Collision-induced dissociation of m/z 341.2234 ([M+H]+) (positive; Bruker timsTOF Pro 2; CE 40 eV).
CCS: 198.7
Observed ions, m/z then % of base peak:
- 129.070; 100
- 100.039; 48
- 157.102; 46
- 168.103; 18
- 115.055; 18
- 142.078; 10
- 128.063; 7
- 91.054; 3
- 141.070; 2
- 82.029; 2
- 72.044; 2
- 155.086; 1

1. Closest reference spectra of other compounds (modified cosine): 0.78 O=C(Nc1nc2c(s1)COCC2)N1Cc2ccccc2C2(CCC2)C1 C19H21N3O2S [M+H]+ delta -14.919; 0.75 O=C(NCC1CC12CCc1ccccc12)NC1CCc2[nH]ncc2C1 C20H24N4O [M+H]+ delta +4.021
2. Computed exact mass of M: 340.2151
3. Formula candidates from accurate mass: C15H34Cl2N4 (+0.2 ppm), C14H28N8S (+1.1 ppm), C21H28N2O2 (+3.1 ppm), C16H34FO4P (-5.1 ppm); 28 CHNOPSFCl formulas within 10 ppm
4. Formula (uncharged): C21H28N2O2
5. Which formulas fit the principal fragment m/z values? 157.102 C12H13+; 129.070 C10H9+; 100.039 C4H6NO2+
6. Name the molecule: N-({1H,1aH,2H,3H,7bH-cyclopropa[a]naphthalen-1-yl}methyl)-N'-cyclopentylbutanediamide
7. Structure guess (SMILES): O=C(CCC(=O)NC1CCCC1)NCC1C2CCc3ccccc3C21
